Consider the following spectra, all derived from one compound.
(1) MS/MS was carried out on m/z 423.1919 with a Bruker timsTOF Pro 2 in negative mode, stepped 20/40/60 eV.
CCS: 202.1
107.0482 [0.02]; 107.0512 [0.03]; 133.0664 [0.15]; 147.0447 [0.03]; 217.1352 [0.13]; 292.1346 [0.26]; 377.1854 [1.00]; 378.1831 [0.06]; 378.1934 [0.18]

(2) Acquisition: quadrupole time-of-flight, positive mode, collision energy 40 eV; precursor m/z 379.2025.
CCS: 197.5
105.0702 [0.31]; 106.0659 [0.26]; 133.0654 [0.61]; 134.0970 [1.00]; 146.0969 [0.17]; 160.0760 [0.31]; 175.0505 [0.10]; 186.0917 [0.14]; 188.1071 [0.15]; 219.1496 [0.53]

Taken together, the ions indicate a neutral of 378.1937 from 423.1919 as [M+HCOO]-, 378.1952 from 379.2025 as [M+H]+.
Formula: C23H26N2O3
Fragments: from the [M+H]+ precursor, 219.1496 C13H19N2O+, 160.0760 C10H10NO+, 134.0970 C9H12N+, 133.0654 C9H9O+, 105.0702 C8H9+
Smiles: c1cccc2c1OCC(C(=O)N1CCCc3c(C(=O)NC(C)C)cccc31)C2
